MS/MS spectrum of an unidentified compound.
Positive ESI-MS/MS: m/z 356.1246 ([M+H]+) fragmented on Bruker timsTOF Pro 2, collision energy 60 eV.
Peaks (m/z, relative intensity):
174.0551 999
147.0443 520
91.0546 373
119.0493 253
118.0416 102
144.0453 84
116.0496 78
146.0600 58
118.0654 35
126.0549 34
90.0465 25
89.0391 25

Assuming [M+H]+, what neutral mass results? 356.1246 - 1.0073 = 355.1173 Da.
formula_candidates=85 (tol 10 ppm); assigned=C18H17N3O5; error=+1.4 ppm; rdbe=12
Here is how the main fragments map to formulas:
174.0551 C10H8NO2+, loss of C8H10N2O3
147.0443 C9H7O2+, loss of C9H11N3O3
146.0600 C9H8NO+, loss of C9H10N2O4
144.0453 C9H6NO+, loss of C9H12N2O4
126.0549 C6H8NO2+, loss of C12H10N2O3
119.0493 C8H7O+, loss of C10H11N3O4
118.0654 C8H8N+, loss of C10H10N2O5
116.0496 C8H6N+, loss of C10H12N2O5
91.0546 C7H7+, loss of C11H11N3O5
Suggested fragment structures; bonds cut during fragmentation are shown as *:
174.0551 *CN1C(=O)c2ccc(C)cc2C1=O
147.0443 *C(=O)c1ccc(C)cc1C(*)=O
91.0546 *c1ccc(C)cc1*
Result: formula C18H17N3O5, SMILES Cc1ccc2c(c1)C(=O)N(CC(=O)N1CC3C(=O)N(C)C(=O)C3C1)C2=O
